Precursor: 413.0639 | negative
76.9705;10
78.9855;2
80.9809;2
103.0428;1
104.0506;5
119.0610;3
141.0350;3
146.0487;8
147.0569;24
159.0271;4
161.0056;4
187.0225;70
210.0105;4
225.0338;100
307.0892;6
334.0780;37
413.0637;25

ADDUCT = [M-H]-
NEUTRAL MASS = 414.0708
CANDIDATE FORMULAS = C10H14ClF3N10OS (-0.4 ppm), C20H18N2O4S2 (+0.9 ppm), C12H10F3N10O2P (+8.2 ppm); 281 CHNOPSFCl formulas within 10 ppm
FORMULA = C20H18N2O4S2
FRAGMENTS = 334.0780 C19H14N2O2S-, 225.0338 C9H9N2O3S-, 187.0225 C11H7OS-, 147.0569 C8H7N2O-, 76.9705 CHO2S-
SMILES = CS(=O)(=O)Nc1cccc(CNC(=O)c2cc3c(s2)-c2ccccc2OC3)c1
INSTRUMENT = Bruker timsTOF Pro 2
COLLISION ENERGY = 40 eV
CCS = 199.3
